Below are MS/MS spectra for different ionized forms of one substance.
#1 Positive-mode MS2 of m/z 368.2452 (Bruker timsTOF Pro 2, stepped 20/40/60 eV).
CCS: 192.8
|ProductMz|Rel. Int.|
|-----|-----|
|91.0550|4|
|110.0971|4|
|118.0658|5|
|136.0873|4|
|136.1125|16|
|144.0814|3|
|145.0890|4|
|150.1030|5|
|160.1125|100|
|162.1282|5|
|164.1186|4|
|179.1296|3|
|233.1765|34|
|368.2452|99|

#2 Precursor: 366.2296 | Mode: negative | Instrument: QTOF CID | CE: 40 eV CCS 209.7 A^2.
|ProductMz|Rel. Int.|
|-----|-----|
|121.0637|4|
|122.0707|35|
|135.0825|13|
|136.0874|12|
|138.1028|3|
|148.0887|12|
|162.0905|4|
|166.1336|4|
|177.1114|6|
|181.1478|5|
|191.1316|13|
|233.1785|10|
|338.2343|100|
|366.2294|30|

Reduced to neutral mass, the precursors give 367.2379 from 368.2452 as [M+H]+; 367.2369 from 366.2296 as [M-H]-.
1. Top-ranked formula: C21H29N5O
2. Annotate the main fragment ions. from the [M-H]- precursor, 338.2343 C20H28N5-; 191.1316 C10H15N4-; 148.0887 C8H10N3-; 135.0825 C9H11O-; 122.0707 C6H8N3-
3. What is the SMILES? CCc1nc(C2CCN(C3CCCN(c4ccc(C)cc4)C3=O)CC2)n[nH]1
